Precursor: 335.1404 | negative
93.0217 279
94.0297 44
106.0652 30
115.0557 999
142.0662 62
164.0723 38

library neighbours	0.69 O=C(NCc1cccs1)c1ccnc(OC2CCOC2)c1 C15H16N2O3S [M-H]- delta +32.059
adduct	[M-H]-
formula	C20H20N2O3
smiles	c1cccc2c1C1C(C2)C1NC(=O)c1ccnc(OC2CCOC2)c1
instrument	Bruker timsTOF Pro 2
collision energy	60 eV
ccs	196.0
